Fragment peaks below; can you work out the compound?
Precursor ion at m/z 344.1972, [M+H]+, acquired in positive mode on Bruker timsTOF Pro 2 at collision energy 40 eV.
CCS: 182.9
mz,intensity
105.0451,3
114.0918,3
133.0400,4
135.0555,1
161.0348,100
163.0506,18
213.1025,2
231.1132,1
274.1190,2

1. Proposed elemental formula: C19H25N3O3
2. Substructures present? amide, benzene ring, pyrrolidine, imidazole
3. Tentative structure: CC(C)(C)Cn1c(=O)[nH]c2cccc(C(=O)N3CCC4(COC4)C3)c21
4. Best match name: 1-(2,2-dimethylpropyl)-7-{2-oxa-6-azaspiro[3.4]octane-6-carbonyl}-2,3-dihydro-1H-1,3-benzodiazol-2-one
